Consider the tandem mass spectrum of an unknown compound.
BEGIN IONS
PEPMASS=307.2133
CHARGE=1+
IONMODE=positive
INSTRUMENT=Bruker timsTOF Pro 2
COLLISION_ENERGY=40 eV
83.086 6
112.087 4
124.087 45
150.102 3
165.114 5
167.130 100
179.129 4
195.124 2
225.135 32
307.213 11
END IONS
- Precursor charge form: [M+H]+
- Give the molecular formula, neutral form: C16H26N4O2
- Canonical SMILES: C1CN(C(=O)COC2CCCCC2)Cc2nnc(C(C)C)n21
